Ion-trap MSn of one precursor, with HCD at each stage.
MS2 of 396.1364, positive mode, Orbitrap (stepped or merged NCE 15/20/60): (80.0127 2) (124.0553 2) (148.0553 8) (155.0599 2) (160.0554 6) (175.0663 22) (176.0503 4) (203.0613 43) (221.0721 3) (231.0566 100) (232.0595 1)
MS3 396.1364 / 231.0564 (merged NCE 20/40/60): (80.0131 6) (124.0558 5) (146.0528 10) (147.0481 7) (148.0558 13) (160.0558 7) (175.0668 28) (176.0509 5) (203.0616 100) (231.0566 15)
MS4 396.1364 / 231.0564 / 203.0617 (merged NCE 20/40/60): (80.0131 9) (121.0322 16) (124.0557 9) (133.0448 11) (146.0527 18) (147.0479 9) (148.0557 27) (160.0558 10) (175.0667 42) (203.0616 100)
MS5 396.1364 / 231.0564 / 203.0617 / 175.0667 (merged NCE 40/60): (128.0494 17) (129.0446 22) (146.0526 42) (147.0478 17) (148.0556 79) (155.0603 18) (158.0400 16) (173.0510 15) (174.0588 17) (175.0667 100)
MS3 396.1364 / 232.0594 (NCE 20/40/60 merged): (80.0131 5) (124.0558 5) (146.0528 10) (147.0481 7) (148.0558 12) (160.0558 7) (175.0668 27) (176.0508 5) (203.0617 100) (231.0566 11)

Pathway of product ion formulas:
C21H19FN3O4+, minus C9H11NO2 gives C12H8FN2O2+, minus CO gives C11H8FN2O+, minus CO gives C10H8FN2+
1. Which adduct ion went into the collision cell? [M+H]+
2. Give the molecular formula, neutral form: C21H18FN3O4
3. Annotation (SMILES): O=C(Cn1nc(-c2ccccc2F)ccc1=O)NC(Cc1ccccc1)C(=O)O
